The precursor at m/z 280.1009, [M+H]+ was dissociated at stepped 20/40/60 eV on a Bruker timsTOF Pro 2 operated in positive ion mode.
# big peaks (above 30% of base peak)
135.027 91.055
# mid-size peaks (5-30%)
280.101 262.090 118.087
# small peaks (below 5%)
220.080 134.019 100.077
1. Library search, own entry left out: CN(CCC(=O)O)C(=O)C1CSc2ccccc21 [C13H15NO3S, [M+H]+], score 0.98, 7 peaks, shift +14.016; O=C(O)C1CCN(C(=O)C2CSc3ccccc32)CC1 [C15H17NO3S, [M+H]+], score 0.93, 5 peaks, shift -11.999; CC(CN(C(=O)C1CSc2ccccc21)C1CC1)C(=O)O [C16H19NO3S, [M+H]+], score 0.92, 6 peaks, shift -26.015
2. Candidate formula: C14H17NO3S
3. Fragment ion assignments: 262.090 C14H16NO2S+, 220.080 C12H14NOS+, 135.027 C8H7S+, 118.087 C5H12NO2+, 100.077 C5H10NO+, 91.055 C7H7+
4. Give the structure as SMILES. c12ccccc1SCC2C(=O)N(CC)CCC(=O)O
